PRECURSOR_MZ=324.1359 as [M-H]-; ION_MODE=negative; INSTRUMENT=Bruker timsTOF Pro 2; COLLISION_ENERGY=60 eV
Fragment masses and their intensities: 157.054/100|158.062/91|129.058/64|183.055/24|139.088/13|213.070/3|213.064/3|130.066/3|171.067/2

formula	C18H19N3O3
smiles	Cc1cccc2c(O)c(C(=O)N3CCCC4C(=O)NCC43)cnc12
